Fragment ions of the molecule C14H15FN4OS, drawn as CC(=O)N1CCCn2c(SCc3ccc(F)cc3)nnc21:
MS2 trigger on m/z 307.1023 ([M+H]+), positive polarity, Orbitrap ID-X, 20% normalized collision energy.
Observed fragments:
+++ (30-100%):
307.1018 [C14H16FN4OS+]
++ (5-30%):
265.0913 [C12H14FN4S+]
+ (0-5%):
109.0447 [C7H6F+]	198.0568 [C7H10N4OS+]
